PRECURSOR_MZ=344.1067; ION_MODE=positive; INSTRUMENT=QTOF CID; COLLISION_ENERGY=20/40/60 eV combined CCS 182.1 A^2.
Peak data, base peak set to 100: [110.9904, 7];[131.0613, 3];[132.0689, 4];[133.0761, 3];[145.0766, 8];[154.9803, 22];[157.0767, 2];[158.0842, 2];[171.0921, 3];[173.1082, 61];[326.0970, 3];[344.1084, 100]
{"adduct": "[M+H]+", "formula": "C17H17N3O3S", "groups": "carboxylic acid, amide, benzene ring, thiophene, imidazole", "name": "5-{[3-(1-methyl-1H-1,3-benzodiazol-2-yl)propyl]carbamoyl}thiophene-2-carboxylic acid", "smiles": "n1c(CCCNC(=O)c2ccc(C(=O)O)s2)n(C)c2ccccc12"}
